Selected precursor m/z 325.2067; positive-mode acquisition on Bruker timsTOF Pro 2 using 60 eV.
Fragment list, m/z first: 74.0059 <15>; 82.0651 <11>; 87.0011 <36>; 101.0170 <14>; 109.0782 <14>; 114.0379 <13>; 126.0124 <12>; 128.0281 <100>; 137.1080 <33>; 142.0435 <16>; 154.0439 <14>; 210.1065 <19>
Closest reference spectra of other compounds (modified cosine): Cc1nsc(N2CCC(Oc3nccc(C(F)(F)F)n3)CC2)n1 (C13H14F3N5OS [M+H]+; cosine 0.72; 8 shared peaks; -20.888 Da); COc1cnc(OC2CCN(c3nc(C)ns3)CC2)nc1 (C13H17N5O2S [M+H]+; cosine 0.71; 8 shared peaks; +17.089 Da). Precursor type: [M+H]+. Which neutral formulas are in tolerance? C21H25FN2 (-2.3 ppm), C16H28N4OS (+3.2 ppm), C13H26F2N4O3 (+6.6 ppm); 21 CHNOPSFCl formulas within 10 ppm. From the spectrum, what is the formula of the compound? C16H28N4OS. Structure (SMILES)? Cc1nsc(N2CCC(CCN3CC(C)OC(C)C3)CC2)n1. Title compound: 2,6-dimethyl-4-{2-[1-(3-methyl-1,2,4-thiadiazol-5-yl)piperidin-4-yl]ethyl}morpholine.
